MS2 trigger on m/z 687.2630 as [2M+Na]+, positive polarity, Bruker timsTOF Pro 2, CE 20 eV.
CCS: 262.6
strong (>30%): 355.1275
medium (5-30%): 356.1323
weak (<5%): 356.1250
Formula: C17H20N2O5
Fragments: 355.1275 C17H20N2NaO5+
